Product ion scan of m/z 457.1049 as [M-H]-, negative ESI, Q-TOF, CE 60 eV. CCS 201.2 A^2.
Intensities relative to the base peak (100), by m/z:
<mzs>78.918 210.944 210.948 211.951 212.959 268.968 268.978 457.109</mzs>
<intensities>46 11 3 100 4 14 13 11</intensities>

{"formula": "C22H24BrFN4O", "groups": "amide; aniline nitrogen; benzene ring; pyridine; indole; piperidine; aryl fluoride", "smiles": "CN(CCC1CCN(c2ccncc2)CC1)C(=O)c1cc2c(F)cc(Br)cc2[nH]1", "name": "6-bromo-4-fluoro-N-methyl-N-{2-[1-(pyridin-4-yl)piperidin-4-yl]ethyl}-1H-indole-2-carboxamide"}
